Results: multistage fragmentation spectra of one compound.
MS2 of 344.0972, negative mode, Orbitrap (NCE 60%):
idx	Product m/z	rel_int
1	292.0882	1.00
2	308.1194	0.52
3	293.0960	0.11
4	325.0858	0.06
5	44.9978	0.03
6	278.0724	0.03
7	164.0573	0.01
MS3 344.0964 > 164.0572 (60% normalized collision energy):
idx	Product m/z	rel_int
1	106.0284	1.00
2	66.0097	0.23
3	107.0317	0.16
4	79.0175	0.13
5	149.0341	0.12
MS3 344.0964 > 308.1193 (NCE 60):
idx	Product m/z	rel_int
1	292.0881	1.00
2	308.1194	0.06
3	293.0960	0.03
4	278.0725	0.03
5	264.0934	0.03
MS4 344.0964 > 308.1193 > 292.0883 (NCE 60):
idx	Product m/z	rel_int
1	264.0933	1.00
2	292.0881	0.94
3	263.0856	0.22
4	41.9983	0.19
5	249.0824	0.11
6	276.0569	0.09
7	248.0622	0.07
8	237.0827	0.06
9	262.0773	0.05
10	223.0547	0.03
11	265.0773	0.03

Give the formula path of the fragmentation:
C18H16ClFN3O- -(ClH)-> C18H15FN3O- -(CH4)-> C17H11FN3O-
1. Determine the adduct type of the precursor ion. [M+Cl]-
2. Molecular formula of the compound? C18H16FN3O
3. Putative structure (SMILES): CC(C)(C)c1nc2c3cc[nH]c(=O)c3c3cc(F)ccc3c2[nH]1
4. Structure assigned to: Pyridone 6
